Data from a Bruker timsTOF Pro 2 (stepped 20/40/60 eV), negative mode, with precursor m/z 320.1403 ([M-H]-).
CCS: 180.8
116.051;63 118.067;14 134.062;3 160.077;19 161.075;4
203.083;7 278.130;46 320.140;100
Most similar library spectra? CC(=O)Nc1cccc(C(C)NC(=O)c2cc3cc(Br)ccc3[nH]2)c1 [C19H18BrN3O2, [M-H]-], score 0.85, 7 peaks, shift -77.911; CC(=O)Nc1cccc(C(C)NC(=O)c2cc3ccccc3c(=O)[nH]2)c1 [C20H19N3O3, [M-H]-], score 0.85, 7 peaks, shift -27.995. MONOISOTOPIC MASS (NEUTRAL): 321.1477. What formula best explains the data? C19H19N3O2. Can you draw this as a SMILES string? c1cc(NC(C)=O)cc(C(C)NC(=O)c2cc3ccccc3[nH]2)c1.
